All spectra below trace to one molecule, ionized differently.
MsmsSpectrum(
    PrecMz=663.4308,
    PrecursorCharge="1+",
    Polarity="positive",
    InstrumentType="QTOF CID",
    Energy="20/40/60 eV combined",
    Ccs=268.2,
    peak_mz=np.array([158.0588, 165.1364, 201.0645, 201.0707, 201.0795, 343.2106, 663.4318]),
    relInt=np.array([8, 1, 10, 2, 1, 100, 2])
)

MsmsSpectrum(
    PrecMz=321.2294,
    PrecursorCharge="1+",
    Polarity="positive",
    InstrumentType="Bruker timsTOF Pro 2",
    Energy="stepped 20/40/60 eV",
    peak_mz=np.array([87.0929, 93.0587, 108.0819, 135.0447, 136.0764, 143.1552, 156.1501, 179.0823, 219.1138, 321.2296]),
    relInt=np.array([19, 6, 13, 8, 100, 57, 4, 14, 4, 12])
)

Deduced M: 320.2208 from 663.4308 as [2M+Na]+, 320.2221 from 321.2294 as [M+H]+.
Which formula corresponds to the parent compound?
C17H28N4O2
Which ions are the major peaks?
from the [M+H]+ precursor, 179.0823 C9H11N2O2+; 143.1552 C8H19N2+; 136.0764 C8H10NO+; 108.0819 C7H10N+; 87.0929 C4H11N2+
Structural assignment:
Cc1cc(C)c(CNC(=O)N2CCN(C(C)(C)C)CC2)c(=O)[nH]1
